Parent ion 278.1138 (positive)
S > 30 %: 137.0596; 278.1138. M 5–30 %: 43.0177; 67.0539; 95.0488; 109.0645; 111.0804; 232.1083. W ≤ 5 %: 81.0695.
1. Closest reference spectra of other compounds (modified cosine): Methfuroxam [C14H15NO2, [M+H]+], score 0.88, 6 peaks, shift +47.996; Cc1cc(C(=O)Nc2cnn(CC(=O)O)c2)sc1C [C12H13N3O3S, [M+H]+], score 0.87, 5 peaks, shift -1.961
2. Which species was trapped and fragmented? [M+H]+
3. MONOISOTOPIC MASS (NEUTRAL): 277.1063
4. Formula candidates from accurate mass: C13H15N3O4 (+1.0 ppm), C8H18F3N3O2S (-2.4 ppm), C10H19ClF3NO2 (+3.2 ppm), C9H19F3NO3P (+3.8 ppm), C14H11N7 (-3.9 ppm); 10 CHNOPSFCl formulas within 5 ppm
5. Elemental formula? C13H15N3O4
6. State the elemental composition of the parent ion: C13H16N3O4+
7. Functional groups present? carboxylic acid, amide, furan, pyrazole
8. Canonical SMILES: c1nn(CC(=O)O)cc1NC(=O)c1c(C)oc(C)c1C
9. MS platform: Orbitrap ID-X
10. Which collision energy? NCE 20/30/60 merged
